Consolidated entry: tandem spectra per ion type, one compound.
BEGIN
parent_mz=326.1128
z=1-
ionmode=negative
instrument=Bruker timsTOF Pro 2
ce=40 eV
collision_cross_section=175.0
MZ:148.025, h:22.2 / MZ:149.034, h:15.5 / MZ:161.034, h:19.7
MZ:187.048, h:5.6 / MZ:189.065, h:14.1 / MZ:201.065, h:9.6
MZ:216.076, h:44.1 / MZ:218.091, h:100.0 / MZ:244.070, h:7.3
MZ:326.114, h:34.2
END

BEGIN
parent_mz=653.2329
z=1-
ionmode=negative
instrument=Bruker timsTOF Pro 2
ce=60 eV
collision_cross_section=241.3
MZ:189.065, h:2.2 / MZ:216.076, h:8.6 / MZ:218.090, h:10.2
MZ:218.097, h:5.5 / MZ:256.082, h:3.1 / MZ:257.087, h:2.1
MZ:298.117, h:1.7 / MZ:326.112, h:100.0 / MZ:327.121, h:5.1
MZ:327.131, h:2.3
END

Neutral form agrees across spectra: 327.1201 from 326.1128 as [M-H]-, 327.1201 from 653.2329 as [2M-H]-.
- State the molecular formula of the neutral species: C15H16F3N3O2
- Formula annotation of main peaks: from the [M-H]- precursor, 218.091 C9H11F3N3-; 216.076 C9H9F3N3-; 161.034 C6H4F3N2-; 149.034 C5H4F3N2-; 148.025 C5H3F3N2-
- Output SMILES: Cc1ccc(C(=O)N2CCCC(c3cc(C(F)(F)F)[nH]n3)C2)o1
